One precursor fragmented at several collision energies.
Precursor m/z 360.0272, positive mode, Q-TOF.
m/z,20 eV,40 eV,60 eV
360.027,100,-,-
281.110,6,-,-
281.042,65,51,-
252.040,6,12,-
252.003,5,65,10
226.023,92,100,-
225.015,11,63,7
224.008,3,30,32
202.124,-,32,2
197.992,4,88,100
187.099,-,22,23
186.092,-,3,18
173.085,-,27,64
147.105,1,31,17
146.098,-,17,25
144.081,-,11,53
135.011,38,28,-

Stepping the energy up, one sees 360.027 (C14H19BrNO3S+) lose its lead to 197.992 (C8H9BrN+).
Adduct: [M+H]+
Predicted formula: C14H18BrNO3S
Annotation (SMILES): Cc1c(Br)ccc2c1N(C(=O)C(C)S(C)(=O)=O)CCC2
